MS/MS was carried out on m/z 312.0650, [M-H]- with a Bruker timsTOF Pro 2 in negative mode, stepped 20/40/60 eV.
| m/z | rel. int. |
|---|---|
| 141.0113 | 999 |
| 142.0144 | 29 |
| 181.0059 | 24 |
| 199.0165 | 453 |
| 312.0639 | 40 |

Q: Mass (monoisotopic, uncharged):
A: 313.0717
Q: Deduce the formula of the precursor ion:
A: C14H15ClNO5-
Q: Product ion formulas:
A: 141.0113 C7H6ClO-
Q: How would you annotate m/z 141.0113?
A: C7H6ClO-
Q: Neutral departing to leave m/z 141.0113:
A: C7H9NO4
Q: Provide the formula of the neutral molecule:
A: C14H16ClNO5
Q: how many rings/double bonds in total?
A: 7
Q: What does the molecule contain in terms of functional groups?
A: carboxylic acid, amide, benzene ring, morpholine, aryl chloride
Q: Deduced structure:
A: C(=O)(COc1ccc(Cl)c(C)c1)N1CCOCC1C(=O)O
